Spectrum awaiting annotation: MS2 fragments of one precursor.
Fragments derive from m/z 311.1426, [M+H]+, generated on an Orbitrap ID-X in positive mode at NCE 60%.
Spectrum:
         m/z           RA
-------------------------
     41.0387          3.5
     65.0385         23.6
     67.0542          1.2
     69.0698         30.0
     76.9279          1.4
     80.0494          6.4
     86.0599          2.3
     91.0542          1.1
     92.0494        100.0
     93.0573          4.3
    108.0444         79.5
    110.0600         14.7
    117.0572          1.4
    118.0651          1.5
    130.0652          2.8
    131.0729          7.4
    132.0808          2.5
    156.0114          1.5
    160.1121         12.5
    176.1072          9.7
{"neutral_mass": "310.1351", "precursor_ion": "C15H23N2O3S+", "fragments": "92.0494 C6H6N+, 69.0698 C5H9+, 65.0385 C5H5+", "formula": "C15H22N2O3S", "rdbe": "6", "groups": "aniline nitrogen; sulfonamide; benzene ring; morpholine", "smiles": "O=S(=O)(c1ccc(NC2CCCC2)cc1)N1CCOCC1"}
